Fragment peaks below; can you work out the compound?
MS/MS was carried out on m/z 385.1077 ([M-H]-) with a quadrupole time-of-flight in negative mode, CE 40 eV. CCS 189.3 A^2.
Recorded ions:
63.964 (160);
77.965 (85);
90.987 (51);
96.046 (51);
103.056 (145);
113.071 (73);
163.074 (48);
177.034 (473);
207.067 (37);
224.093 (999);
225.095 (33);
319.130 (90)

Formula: C16H22N2O7S
Groups: carboxylic acid; amide; methoxy; sulfonamide; benzene ring
Smiles: C(C(=O)O)C(NC(=O)CN1CCCS1(=O)=O)c1ccc(OC)c(OC)c1
